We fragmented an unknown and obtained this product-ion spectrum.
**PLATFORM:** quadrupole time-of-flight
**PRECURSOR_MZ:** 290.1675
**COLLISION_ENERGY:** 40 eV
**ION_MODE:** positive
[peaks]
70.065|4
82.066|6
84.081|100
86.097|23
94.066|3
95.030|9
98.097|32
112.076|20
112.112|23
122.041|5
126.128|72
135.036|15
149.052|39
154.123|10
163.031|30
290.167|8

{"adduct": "[M+H]+", "formula": "C16H20FN3O", "groups": "tertiary amine; benzene ring; piperidine; aryl fluoride", "smiles": "CCCN1CCCC(c2nc(-c3ccc(F)cc3)no2)C1", "name": "3-[3-(4-fluorophenyl)-1,2,4-oxadiazol-5-yl]-1-propylpiperidine"}
